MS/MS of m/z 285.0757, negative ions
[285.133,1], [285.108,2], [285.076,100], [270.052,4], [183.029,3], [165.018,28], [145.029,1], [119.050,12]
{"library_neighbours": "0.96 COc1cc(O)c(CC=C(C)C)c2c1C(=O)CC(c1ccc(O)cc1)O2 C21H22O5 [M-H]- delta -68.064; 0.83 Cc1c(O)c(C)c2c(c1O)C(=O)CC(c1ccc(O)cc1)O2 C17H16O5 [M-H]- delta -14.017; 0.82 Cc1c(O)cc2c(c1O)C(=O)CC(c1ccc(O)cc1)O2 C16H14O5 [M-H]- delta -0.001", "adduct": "[M-H]-", "neutral_mass": "286.0841", "candidate_formulas": "C11H23ClO2S2 (+0.6 ppm), C9H19FN2O3S2 (+3.0 ppm), C16H14O5 (-4.0 ppm); 21 CHNOPSFCl formulas within 5 ppm", "formula": "C16H14O5", "neutral_losses": "CH3 (a methyl radical) to 270.052", "class": "Linear 1,3-diarylpropanoids", "np_class": "Shikimates and Phenylpropanoids / Flavonoids / Chalcones", "smiles": "COc1cc(O)cc(O)c1C(=O)C=Cc1ccc(O)cc1", "name": "Helichrysetin", "main_genus": "Alpinia", "instrument": "Orbitrap ID-X", "collision_energy": "NCE 20"}
